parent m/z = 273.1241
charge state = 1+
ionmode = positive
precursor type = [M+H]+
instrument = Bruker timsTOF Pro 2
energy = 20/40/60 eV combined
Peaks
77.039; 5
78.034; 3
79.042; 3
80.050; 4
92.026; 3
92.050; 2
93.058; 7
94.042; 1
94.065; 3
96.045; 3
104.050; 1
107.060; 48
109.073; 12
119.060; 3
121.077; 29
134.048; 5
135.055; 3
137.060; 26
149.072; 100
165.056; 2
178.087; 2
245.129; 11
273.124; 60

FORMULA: C15H16N2O3
PRECURSOR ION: C15H17N2O3+
FRAGMENTS: 245.129 C14H17N2O2+, 149.072 C8H9N2O+, 137.060 C8H9O2+, 134.048 C7H6N2O+, 121.077 C7H9N2+, 107.060 C6H7N2+, 80.050 C5H6N+, 77.039 C6H5+
SMILES: COc1cccc(OCC(=O)N(C)c2cccnc2)c1
NAME: 2-(3-methoxyphenoxy)-N-methyl-N-(pyridin-3-yl)acetamide
